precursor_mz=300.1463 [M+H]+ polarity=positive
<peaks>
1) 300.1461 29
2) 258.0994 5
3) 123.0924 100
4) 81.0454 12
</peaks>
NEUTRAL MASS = 299.1382
FORMULA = C15H17N5O2
PRECURSOR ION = C15H18N5O2+
SMILES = c1cc(Cn2c(=O)c(C#N)cn(C3CC3)c2=O)nn1C(C)C
INSTRUMENT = Bruker timsTOF Pro 2
COLLISION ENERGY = 20 eV
CCS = 174.0
